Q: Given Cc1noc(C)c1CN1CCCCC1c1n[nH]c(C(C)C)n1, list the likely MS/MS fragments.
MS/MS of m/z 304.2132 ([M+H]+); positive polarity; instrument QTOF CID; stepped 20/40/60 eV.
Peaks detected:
[68.050, 187], [84.082, 291], [110.061, 467], [112.087, 538], [195.161, 1000], [304.214, 454].
Collision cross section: 174.3
